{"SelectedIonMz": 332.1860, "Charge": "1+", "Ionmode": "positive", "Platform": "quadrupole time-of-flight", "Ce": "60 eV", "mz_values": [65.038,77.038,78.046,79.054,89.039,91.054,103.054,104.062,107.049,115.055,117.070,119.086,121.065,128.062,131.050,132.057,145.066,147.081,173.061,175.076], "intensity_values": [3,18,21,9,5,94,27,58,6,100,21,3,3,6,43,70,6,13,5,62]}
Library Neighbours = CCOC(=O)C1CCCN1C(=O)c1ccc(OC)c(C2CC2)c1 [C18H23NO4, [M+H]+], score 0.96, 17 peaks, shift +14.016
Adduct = [M+H]+
Candidate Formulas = C19H25NO4 (+1.1 ppm), C16H26FNO5 (-2.3 ppm), C11H26FN3O7 (+9.8 ppm); 28 CHNOPSFCl formulas within 10 ppm
Formula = C19H25NO4
Rdbe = 8
Name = 3-cyclopropyl-N-[(1R,3R)-3-hydroxy-7-oxaspiro[3.5]nonan-1-yl]-4-methoxybenzamide
Smiles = COc1ccc(C(=O)NC2CC(O)C23CCOCC3)cc1C1CC1
